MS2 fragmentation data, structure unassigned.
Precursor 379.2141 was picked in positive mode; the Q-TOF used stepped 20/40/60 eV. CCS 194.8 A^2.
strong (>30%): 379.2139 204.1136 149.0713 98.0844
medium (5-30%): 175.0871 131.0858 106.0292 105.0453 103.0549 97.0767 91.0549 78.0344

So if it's [M+H]+, the molecule itself is 379.2141 - 1.0073 = 378.2068 Da.
Elemental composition C22H26N4O2 (+3.3 ppm, RDBE 12), picked from 50 formulas within 10 ppm.
Assigned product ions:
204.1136 C11H14N3O+, loss of C11H13NO
149.0713 C8H9N2O+, loss of C14H18N2O
106.0292 C6H4NO+, loss of C16H23N3O
105.0453 C6H5N2+, loss of C16H22N2O2
98.0844 C5H10N2+, loss of C17H17N2O2
97.0767 C5H9N2+, loss of C17H18N2O2
78.0344 C5H4N+, loss of C17H23N3O2
Putative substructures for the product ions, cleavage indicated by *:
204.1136 *CN1CCN(C(=O)c2ccccn2)CC1
106.0292 *C(=O)c1ccccn1
98.0844 *CN1CCN(*)CC1
97.0767 *CN1CCN(*)CC1
Record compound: N-[(1-phenylcyclopropyl)methyl]-2-[4-(pyridine-2-carbonyl)piperazin-1-yl]acetamide [C22H26N4O2] C1CN(C(=O)c2ccccn2)CCN1CC(=O)NCC1(c2ccccc2)CC1
